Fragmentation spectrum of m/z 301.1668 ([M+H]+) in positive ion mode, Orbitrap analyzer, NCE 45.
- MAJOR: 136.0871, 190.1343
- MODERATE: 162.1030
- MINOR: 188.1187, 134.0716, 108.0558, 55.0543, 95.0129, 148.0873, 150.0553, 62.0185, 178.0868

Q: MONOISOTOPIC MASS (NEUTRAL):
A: 300.1586
Q: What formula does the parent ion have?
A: C16H21N4O2+
Q: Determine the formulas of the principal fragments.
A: 190.1343 C11H16N3+, 188.1187 C11H14N3+, 162.1030 C9H12N3+, 136.0871 C7H10N3+, 134.0716 C7H8N3+
Q: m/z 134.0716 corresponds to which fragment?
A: C7H8N3+
Q: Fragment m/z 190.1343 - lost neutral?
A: C5H5NO2
Q: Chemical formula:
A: C16H20N4O2
Q: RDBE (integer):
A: 9
Q: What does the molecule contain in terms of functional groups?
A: amide; aniline nitrogen; piperidine; furan; pyrazole
Q: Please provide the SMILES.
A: O=C(NC1CCN(c2cc(C3CC3)[nH]n2)CC1)c1ccco1
